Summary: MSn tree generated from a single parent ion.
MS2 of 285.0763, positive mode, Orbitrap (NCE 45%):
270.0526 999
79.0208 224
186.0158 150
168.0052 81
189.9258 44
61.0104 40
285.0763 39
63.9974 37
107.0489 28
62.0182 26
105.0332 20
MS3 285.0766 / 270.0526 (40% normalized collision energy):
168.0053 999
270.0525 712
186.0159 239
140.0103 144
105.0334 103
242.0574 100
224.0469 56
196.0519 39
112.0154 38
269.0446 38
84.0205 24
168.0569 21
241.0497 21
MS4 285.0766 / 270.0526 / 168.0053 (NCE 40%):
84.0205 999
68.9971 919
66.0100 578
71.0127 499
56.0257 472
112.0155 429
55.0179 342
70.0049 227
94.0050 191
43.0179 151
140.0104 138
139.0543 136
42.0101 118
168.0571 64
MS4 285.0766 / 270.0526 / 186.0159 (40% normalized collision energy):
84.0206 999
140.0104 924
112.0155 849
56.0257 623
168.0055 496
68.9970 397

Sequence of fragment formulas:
C16H13O5+, minus CH3 gives C15H10O5+
Ion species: [M+H]+. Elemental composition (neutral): C16H12O5. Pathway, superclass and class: Shikimates and Phenylpropanoids > Flavonoids. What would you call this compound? Oroxylin A. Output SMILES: c1ccccc1-c1cc(=O)c2c(O)c(OC)c(O)cc2o1.
